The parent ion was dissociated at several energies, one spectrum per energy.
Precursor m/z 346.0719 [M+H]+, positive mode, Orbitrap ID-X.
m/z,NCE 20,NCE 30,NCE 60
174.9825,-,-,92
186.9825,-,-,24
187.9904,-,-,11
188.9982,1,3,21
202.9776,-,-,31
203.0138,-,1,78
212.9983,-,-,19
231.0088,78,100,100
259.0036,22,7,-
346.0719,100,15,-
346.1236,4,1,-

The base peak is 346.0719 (C14H18Cl2N3O3+) when the collision energy is low and 231.0088 (C9H9Cl2N2O+) when it is high.
Molecular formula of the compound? C14H17Cl2N3O3. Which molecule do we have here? 4-(3,5-dichloropyridin-2-yl)-2-(morpholine-4-carbonyl)morpholine. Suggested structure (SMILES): O=C(C1CN(c2ncc(Cl)cc2Cl)CCO1)N1CCOCC1.
